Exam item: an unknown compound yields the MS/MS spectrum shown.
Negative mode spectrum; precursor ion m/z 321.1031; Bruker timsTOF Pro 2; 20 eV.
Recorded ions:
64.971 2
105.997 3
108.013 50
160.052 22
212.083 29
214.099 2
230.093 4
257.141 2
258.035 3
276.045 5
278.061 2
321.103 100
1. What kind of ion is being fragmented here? [M-H]-
2. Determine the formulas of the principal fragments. 276.045 C12H10N3O3S-, 212.083 C12H10N3O-, 160.052 C8H6N3O-, 108.013 C2H6NO2S-, 105.997 C2H4NO2S-
3. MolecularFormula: C14H18N4O3S
4. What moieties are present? amide; sulfonamide; benzene ring; pyrrolidine; pyrazole
5. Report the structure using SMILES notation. CCNS(=O)(=O)C1CCN(C(=O)c2cccc3cn[nH]c23)C1
